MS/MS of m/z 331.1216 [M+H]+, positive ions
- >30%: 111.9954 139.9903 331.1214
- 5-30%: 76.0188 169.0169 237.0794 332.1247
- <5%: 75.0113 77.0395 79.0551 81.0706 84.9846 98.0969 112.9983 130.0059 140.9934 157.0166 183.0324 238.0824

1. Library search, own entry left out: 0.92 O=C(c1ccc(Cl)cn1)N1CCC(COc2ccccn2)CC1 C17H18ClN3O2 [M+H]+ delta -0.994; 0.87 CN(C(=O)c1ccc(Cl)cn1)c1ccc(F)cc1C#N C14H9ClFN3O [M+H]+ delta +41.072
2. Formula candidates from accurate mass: C10H17F3N4O5 (-2.4 ppm), C18H19ClN2O2 (+2.5 ppm), C19H14N4O2 (+8.0 ppm); 69 CHNOPSFCl formulas within 10 ppm
3. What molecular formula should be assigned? C18H19ClN2O2
4. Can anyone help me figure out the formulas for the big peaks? 237.0794 C12H14ClN2O+, 139.9903 C6H3ClNO+, 111.9954 C5H3ClN+
5. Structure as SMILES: O=C(c1ccc(Cl)cn1)N1CCC(COc2ccccc2)CC1
6. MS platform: Bruker timsTOF Pro 2
7. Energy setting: 20/40/60 eV combined
8. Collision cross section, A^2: 177.0
